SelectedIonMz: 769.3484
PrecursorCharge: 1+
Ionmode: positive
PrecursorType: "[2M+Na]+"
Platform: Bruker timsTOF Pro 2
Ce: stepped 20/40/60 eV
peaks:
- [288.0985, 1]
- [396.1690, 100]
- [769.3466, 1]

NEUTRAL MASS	373.1790
FORMULA	C23H23N3O2
FRAGMENTS	396.1690 C23H23N3NaO2+
